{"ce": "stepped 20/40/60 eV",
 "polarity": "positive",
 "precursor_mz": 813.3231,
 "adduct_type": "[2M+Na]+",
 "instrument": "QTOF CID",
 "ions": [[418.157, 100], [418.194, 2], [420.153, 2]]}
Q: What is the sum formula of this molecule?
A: C22H25N3O2S
